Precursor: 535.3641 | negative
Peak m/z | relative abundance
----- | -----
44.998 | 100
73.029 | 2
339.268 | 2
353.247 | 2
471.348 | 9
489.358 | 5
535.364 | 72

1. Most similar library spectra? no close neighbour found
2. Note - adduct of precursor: [M+HCOO]-
3. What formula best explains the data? C30H50O5
4. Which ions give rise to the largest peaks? 489.358 C30H49O5-; 471.348 C30H47O4-
5. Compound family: Lipids and lipid-like molecules / Prenol lipids
6. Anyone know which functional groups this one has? ketone; alcohol; steroid-type tetracycle
7. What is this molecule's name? Alisol A
8. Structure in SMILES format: CC(CC(O)C(O)C(C)(C)O)C1=C2CC(O)C3C4(C)CCC(=O)C(C)(C)C4CCC3(C)C2(C)CC1
9. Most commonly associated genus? Alisma
10. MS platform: Orbitrap ID-X
11. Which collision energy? merged NCE 20/30/60
